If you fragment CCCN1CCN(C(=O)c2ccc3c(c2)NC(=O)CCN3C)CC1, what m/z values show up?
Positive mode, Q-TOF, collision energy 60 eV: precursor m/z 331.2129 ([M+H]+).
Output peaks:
strong (>30%): 133.077 [C8H9N2+] 203.082 [C11H11N2O2+]
medium (5-30%): 92.050 [C6H6N+] 121.077 [C7H9N2+] 106.066 [C7H8N+] 147.093 [C9H11N2+] 175.088 [C10H11N2O+] 119.062 [C7H7N2+] 94.066 [C6H8N+] 147.056 [C8H7N2O+]
CCS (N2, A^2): 191.1
